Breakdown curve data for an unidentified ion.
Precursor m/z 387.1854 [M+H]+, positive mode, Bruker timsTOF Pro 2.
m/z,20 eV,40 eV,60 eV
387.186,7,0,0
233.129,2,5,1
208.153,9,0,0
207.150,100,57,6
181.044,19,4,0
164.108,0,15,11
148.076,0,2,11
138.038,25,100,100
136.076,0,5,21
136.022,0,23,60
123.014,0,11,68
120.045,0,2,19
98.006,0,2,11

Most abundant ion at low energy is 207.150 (C12H19N2O+); at high energy it is 138.038 (C7H8NS+).
Question: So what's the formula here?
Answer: C20H26N4O2S
Question: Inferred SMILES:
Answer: CCOc1ccccc1N1CCN(C(=O)NC(c2nccs2)C2CC2)CC1
Question: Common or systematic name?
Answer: N-[cyclopropyl(1,3-thiazol-2-yl)methyl]-4-(2-ethoxyphenyl)piperazine-1-carboxamide
